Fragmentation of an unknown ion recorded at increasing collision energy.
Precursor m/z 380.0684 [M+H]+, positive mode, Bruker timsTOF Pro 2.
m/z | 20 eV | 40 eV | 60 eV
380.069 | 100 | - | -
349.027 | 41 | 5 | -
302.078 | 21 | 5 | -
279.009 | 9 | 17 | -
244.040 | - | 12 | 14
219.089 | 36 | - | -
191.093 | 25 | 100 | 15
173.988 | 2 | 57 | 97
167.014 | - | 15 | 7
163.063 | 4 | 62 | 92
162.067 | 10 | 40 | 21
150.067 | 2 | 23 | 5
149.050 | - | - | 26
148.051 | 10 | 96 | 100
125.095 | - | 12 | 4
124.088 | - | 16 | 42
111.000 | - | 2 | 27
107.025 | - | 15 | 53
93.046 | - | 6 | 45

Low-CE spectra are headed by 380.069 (C16H16Cl2N5O2+); high-CE spectra are headed by 148.051 (C7H6N3O+).
Question: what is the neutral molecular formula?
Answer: C16H15Cl2N5O2
Question: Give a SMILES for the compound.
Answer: CCN(CC(=O)Nc1c(Cl)cccc1Cl)c1ncnc2onc(C)c12
